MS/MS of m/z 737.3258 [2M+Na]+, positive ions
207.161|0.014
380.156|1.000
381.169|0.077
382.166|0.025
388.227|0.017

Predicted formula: C19H23N3O4
Number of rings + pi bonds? 10
MS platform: Bruker timsTOF Pro 2
Energy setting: 40 eV
CCS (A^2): 276.0
